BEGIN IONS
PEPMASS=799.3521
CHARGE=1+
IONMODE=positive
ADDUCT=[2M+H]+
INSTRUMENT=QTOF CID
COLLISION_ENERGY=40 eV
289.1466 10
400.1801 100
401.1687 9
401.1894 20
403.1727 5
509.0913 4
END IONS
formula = C20H25N5O2S
fragments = 400.1801 C20H26N5O2S+
